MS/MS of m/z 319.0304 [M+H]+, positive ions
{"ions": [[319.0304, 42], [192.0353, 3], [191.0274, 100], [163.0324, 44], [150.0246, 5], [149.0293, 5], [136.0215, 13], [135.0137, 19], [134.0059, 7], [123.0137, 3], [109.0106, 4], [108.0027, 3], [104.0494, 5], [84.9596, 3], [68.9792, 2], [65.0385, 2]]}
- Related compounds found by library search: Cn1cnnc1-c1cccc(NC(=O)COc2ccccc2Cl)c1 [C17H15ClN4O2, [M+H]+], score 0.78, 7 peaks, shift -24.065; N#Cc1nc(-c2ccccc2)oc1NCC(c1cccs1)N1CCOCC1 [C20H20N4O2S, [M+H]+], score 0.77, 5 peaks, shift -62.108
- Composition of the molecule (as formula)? C15H11ClN2O2S
- Can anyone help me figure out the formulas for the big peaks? 191.0274 C9H7N2OS+, 163.0324 C8H7N2S+, 136.0215 C7H6NS+, 135.0137 C7H5NS+, 134.0059 C7H4NS+
- Structure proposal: O=C(COc1ccc(Cl)cc1)Nc1ccc2ncsc2c1
- MS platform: Orbitrap ID-X, MSn scans merged into one pseudo-MS2
- Which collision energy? stepped or merged NCE 20/40/45/60
